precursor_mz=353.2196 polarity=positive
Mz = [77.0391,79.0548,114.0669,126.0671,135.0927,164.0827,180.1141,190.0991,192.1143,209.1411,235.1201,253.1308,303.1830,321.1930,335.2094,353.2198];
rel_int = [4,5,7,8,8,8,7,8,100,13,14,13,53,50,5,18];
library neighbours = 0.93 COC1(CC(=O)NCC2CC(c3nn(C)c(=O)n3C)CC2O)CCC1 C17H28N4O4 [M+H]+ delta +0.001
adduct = [M+H]+
candidate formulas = C10H25F5N8 (+0.3 ppm), C17H28N4O4 (+3.6 ppm), C16H32O8 (+7.4 ppm), C17H31ClF2N2O (+8.6 ppm), C16H31F2N2O2P (+9.1 ppm); 30 CHNOPSFCl formulas within 10 ppm
formula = C17H28N4O4
precursor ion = C17H29N4O4+
fragments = 321.1930 C16H25N4O3+, 303.1830 C16H23N4O2+, 192.1143 C10H14N3O+
rdbe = 6
smiles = COCC1(CC(=O)NCC2CC(c3nn(C)c(=O)n3C)CC2O)CC1
instrument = Bruker timsTOF Pro 2
collision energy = 20/40/60 eV combined
ccs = 195.1
